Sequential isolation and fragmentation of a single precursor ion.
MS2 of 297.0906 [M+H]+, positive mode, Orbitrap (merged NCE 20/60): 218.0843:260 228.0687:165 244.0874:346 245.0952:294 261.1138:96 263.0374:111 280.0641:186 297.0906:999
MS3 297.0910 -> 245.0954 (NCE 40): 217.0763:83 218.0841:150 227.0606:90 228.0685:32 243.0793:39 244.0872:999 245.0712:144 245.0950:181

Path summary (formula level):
C16H14ClN4+ -(ClH3N)-> C16H11N3+
Formula: C16H13ClN4
Smiles: c1(-c2ccc(Cl)cc2)cc(-c2ccc(N)nc2)cnc1N
